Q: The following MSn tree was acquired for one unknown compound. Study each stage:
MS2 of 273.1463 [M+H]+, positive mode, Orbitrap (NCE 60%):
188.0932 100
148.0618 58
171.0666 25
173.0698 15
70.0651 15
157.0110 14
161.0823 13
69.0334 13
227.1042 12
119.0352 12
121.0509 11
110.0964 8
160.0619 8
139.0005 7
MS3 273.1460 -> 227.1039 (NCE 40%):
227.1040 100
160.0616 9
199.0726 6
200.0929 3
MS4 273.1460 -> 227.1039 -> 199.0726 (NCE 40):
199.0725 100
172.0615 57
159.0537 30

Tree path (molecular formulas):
C13H17N6O+ -(C2H6O)-> C11H11N6+ -(C2H4)-> C9H7N6+
{"formula": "C13H16N6O", "smiles": "O=C1CCCN1C1CCN(c2ncnc3nc[nH]c23)C1"}
